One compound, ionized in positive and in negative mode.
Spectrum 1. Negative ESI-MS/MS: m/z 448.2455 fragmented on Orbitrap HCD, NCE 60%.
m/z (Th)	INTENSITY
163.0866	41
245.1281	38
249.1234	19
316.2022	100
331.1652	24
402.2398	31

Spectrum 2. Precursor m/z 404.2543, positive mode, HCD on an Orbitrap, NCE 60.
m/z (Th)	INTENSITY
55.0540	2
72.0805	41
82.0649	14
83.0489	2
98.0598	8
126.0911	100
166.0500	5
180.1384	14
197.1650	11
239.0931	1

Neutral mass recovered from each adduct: 403.2473 from 448.2455 as [M+HCOO]-; 403.2470 from 404.2543 as [M+H]+.
1. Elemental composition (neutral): C22H33N3O4
2. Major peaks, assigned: from the [M+H]+ precursor, 197.1650 C11H21N2O+; 180.1384 C11H18NO+; 126.0911 C7H12NO+; 82.0649 C5H8N+; 72.0805 C4H10N+
3. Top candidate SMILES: Cc1c(C(=O)N2CCC(CC(=O)N3CCCC3)CC2)[nH]c(C)c1C(=O)OC(C)C
4. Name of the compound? PROPAN-2-YL 2,4-DIMETHYL-5-{4-[2-OXO-2-(PYRROLIDIN-1-YL)ETHYL]PIPERIDINE-1-CARBONYL}-1H-PYRROLE-3-CARBOXYLATE
